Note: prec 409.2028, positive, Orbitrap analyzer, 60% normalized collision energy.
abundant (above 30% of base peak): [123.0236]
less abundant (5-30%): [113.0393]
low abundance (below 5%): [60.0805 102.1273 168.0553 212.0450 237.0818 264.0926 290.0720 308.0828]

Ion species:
[M+H]+
What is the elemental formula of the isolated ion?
C23H26FN4O2+
Deduce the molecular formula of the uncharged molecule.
C23H25FN4O2
Equivalents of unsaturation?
13
Which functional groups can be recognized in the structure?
amide; benzene ring; pyrazole; aryl fluoride
SMILES:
CCCN(CCC)C(=O)c1cnn(-c2ccccc2)c1NC(=O)c1cccc(F)c1
